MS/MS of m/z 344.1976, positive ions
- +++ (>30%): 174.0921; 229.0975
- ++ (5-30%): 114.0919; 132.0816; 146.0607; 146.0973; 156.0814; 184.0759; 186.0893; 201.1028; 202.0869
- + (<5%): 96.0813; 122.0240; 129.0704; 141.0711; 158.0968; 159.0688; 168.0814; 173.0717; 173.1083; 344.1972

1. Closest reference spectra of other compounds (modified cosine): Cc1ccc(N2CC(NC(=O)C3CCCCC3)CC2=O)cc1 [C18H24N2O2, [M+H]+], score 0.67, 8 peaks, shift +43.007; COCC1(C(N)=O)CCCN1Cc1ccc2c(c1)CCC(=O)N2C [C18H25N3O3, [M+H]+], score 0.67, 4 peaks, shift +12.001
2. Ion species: [M+H]+
3. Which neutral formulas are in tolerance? C14H28F3N3OS (-0.6 ppm), C19H25N3O3 (+2.1 ppm), C19H25F4N (-5.8 ppm); 40 CHNOPSFCl formulas within 10 ppm
4. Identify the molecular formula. C19H25N3O3
5. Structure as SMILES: CCc1ocnc1C(=O)Nc1cccc(CN2CCC(CO)CC2)c1
6. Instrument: Bruker timsTOF Pro 2
7. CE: 40 eV
8. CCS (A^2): 181.5
